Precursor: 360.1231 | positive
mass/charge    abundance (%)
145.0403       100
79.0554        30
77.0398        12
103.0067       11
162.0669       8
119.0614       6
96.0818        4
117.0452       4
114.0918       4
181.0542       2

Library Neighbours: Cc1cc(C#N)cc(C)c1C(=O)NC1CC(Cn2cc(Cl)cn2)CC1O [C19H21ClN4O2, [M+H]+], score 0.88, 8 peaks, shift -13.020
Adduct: [M+H]+
Neutral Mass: 359.1149
Formula: C17H18ClN5O2
Precursor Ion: C17H19ClN5O2+
Fragments: 162.0669 C8H8N3O+, 145.0403 C8H5N2O+, 103.0067 C3H4ClN2+, 79.0554 C6H7+, 77.0398 C6H5+
Groups: amide, alcohol, pyridine, pyrazole, aryl chloride
Smiles: O=C(NC1CC(Cn2cc(Cl)cn2)CC1O)c1c[nH]c2ncccc12
Instrument: Bruker timsTOF Pro 2
Collision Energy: 40 eV
Ccs: 185.8
